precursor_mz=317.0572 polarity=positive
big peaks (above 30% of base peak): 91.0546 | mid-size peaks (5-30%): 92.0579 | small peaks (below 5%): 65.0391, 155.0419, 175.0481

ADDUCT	[M+H]+
NEUTRAL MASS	316.0493
CANDIDATE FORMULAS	C13H11F3N2O2S (+1.9 ppm), C11H22ClO2PS2 (+3.8 ppm), C9H14ClFN2O7 (+8.1 ppm), C11H15ClF2O6 (-8.2 ppm); 83 CHNOPSFCl formulas within 10 ppm
FORMULA	C13H11F3N2O2S
PRECURSOR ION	C13H12F3N2O2S+
FRAGMENTS	91.0546 C7H7+
DIAGNOSTIC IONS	91.0546 = benzyl/tropylium
SMILES	O=S(=O)(Cc1ccccc1)Nc1cccc(C(F)(F)F)n1
NAME	1-phenyl-N-[6-(trifluoromethyl)pyridin-2-yl]methanesulfonamide
INSTRUMENT	Bruker timsTOF Pro 2
COLLISION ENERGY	40 eV
CCS	154.7
